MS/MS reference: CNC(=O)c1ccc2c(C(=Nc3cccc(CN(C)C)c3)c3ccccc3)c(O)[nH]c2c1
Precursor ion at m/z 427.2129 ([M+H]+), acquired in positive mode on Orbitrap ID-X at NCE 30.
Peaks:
222.0909:2
279.1127:8
297.1386:17
323.1175:3
325.1333:65
351.1122:7
382.1549:100
396.1712:4
427.2123:6
